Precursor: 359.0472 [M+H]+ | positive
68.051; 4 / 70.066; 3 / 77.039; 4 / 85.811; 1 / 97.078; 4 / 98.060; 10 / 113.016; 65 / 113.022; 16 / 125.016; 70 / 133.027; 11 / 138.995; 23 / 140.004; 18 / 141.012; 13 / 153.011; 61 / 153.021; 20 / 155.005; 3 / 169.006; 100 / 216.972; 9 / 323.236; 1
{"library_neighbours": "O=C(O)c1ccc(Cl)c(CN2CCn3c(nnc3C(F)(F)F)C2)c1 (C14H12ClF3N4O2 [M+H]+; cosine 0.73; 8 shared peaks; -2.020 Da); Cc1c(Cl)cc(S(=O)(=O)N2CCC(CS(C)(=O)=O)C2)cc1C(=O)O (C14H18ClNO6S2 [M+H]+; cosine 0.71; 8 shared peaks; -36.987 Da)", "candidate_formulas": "C13H7FN8O2S (+0.7 ppm), C8H14ClF3N2O8 (+2.4 ppm), C14H15ClN2O5S (+2.5 ppm), C13H10N8OS2 (-5.5 ppm), C11H13ClF2N2O7 (+5.6 ppm); 162 CHNOPSFCl formulas within 10 ppm", "formula": "C14H15ClN2O5S", "diagnostic_ions": "125.016 = chlorobenzyl; 77.039 = phenyl", "rdbe": "8", "name": "5-chloro-3-[(3-cyclopropyl-4-oxoimidazolidin-1-yl)sulfonyl]-2-methylbenzoic acid", "smiles": "c1(S(=O)(=O)N2CC(=O)N(C3CC3)C2)cc(Cl)cc(C(=O)O)c1C", "instrument": "Bruker timsTOF Pro 2", "collision_energy": "40 eV", "ccs": "182.5"}
